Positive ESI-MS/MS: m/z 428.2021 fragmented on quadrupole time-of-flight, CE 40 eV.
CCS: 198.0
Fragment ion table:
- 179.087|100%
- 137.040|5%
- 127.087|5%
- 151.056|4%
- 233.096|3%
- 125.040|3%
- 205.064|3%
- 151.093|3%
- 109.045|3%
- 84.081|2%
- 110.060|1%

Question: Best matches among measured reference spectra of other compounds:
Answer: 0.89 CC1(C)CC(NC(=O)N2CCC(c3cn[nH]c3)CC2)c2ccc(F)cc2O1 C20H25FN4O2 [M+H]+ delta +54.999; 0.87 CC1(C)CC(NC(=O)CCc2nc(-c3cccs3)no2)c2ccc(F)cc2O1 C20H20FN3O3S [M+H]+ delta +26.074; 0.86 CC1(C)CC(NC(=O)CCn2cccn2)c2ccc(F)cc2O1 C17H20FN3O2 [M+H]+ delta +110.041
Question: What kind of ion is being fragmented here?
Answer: [M+H]+
Question: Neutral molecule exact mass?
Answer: 427.1941
Question: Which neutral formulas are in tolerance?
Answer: C20H30FN3O4S (+1.7 ppm), C18H38NO4PS2 (-7.4 ppm), C24H30NO4P (+8.4 ppm); 119 CHNOPSFCl formulas within 10 ppm
Question: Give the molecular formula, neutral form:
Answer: C20H30FN3O4S
Question: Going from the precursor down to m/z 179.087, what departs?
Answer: C9H19N3O3S
Question: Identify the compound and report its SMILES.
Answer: N(CC)(C1CCN(C(=O)NC2CC(C)(C)Oc3cc(F)ccc32)CC1)S(C)(=O)=O
